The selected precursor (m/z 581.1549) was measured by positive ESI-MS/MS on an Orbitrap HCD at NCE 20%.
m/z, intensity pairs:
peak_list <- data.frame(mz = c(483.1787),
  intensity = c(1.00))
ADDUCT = [M+H]+
CANDIDATE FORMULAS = C23H26FN6O9P (-1.2 ppm), C35H27Cl2FN2O (-1.4 ppm), C20H21F5N8O7 (+3.9 ppm); 425 CHNOPSFCl formulas within 5 ppm
FORMULA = C23H26FN6O9P
CLASS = Aniline and substituted anilines
SMILES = COc1cc(Nc2ncc(F)c(Nc3ccc4c(n3)N(COP(=O)(O)O)C(=O)C(C)(C)O4)n2)cc(OC)c1OC
NAME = Fostamatinib
